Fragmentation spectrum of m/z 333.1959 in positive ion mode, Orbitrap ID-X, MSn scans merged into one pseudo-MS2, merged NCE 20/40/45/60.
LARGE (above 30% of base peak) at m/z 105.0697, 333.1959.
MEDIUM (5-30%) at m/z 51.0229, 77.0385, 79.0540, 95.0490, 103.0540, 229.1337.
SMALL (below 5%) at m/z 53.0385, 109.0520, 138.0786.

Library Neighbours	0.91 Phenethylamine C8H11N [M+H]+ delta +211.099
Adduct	[M+H]+
Neutral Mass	332.1889
Formula	C22H24N2O
Smiles	c1c(NCCc2ccccc2)cc(C)n(CCc2ccccc2)c1=O
